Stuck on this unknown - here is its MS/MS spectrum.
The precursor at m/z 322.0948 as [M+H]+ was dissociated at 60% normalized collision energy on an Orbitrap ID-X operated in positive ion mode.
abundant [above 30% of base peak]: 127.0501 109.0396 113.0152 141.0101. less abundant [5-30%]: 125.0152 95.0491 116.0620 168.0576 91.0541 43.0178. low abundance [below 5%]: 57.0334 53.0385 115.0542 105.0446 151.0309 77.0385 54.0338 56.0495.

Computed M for [M+H]+: 322.0948 - 1.0073 = 321.0875
Taking C15H16ClN3O3 from the 32 candidates at 5 ppm (-1.5 ppm error, RDBE 9).
Working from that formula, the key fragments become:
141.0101 C7H6ClO+, loss of C8H11N3O2
125.0152 C7H6Cl+, loss of C8H11N3O3; chlorobenzyl
116.0620 C9H8+, loss of C6H9ClN3O3
113.0152 C6H6Cl+, loss of C9H11N3O3
109.0396 C5H5N2O+, loss of C10H12ClNO2
Bond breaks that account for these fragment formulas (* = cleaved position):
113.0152 *c1ccc(Cl)cc1
109.0396 *C(=O)c1cc(C)[nH]n1
Formula C15H16ClN3O3 - structure C(=O)(O)C(CC)(NC(=O)c1cc(C)[nH]n1)c1ccc(Cl)cc1.
Some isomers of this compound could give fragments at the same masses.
